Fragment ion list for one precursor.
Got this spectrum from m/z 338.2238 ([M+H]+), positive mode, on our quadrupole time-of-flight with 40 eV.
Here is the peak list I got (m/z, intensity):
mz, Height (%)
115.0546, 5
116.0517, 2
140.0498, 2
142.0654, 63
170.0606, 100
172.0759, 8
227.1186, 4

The [M+H]+ assignment implies a neutral mass of 338.2238 - 1.0073 = 337.2165 Da.
How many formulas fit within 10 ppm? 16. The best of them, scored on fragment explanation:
C18H28FN3O2 -0.1 ppm, 3%
C13H29ClFN7 +2.4 ppm, 57%
C21H27N3O +3.3 ppm, 99%
C11H25F2N9O +4.5 ppm, 7%
C14H24FN9 +7.9 ppm, 37%
In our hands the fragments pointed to C21H27N3O: +3.3 ppm, RDBE 10.
Identify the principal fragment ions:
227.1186 C14H15N2O+, loss of C7H13N
172.0759 C11H10NO+, loss of C10H18N2
170.0606 C11H8NO+, loss of C10H20N2
142.0654 C10H8N+, loss of C11H20N2O
Portions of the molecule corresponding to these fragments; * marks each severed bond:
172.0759 *C(=O)c1cc2ccccc2nc1C
170.0606 *C(=O)c1cc2ccccc2nc1C
142.0654 *c1cc2ccccc2nc1C
Output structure Cc1nc2ccccc2cc1C(=O)N1CCCN(C2CCCC2)CC1, formula C21H27N3O.
